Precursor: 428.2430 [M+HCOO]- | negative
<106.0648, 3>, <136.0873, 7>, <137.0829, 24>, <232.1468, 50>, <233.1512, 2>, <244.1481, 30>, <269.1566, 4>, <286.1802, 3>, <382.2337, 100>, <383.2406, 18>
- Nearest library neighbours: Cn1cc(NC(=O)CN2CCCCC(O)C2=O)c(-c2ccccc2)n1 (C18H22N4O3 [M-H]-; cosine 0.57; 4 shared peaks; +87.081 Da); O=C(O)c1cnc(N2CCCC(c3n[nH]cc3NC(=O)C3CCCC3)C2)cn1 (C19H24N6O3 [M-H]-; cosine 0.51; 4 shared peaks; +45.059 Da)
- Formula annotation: C20H29N7O
- Major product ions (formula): 382.2337 C20H28N7O-; 232.1468 C13H18N3O-; 137.0829 C6H9N4-
- Anyone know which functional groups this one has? amide; piperidine; pyrazole; pyrimidine
- Name: N-(3-{1-[2-(dimethylamino)pyrimidin-4-yl]piperidin-3-yl}-1H-pyrazol-4-yl)cyclopentanecarboxamide
- Give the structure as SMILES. CN(C)c1nccc(N2CCCC(c3n[nH]cc3NC(=O)C3CCCC3)C2)n1
- Instrument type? Bruker timsTOF Pro 2
- Collision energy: 40 eV
- CCS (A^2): 289.3
